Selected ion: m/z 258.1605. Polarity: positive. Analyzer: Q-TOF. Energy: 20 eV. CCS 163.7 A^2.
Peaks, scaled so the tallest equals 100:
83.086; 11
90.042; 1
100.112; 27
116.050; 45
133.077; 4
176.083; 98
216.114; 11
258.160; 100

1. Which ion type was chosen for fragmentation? [M+H]+
2. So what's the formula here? C15H19N3O
3. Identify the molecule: 1-[(3-cyanophenyl)methyl]-3-(hex-5-en-3-yl)urea
4. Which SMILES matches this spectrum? O=C(NCc1cccc(C#N)c1)NC(CC)CC=C
